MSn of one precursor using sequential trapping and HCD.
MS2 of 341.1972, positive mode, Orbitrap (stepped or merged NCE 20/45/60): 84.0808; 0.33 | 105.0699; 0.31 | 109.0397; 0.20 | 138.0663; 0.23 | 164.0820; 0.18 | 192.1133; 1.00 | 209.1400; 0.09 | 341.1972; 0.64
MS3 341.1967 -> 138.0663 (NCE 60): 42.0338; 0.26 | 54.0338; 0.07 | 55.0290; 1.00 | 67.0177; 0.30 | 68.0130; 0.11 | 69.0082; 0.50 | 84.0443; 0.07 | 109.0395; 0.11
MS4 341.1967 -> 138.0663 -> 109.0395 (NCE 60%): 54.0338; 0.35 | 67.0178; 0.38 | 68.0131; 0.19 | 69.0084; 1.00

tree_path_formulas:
C19H25N4O2+ -(C13H17NO)-> C6H8N3O+ -(CH3N)-> C5H5N2O+
{"adduct": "[M+H]+", "formula": "C19H24N4O2", "smiles": "Cc1ccc(CC(=O)NC2CCCN(c3nc(C)cc(=O)[nH]3)C2)cc1"}
